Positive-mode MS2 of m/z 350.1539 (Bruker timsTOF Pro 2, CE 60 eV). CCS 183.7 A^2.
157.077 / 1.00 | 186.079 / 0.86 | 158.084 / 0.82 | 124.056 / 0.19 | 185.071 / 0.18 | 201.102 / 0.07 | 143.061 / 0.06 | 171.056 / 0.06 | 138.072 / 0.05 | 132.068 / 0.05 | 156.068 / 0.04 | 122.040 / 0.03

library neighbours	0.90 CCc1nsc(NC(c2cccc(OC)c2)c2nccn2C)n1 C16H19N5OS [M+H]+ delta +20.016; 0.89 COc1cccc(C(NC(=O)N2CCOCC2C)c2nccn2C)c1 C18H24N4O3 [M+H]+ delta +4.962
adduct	[M+H]+
formula	C17H23N3O3S
fragments	201.102 C12H13N2O+; 186.079 C11H10N2O+; 185.071 C11H9N2O+; 158.084 C10H10N2+; 157.077 C10H9N2+
smiles	C=CCCCS(=O)(=O)NC(c1cccc(OC)c1)c1nccn1C
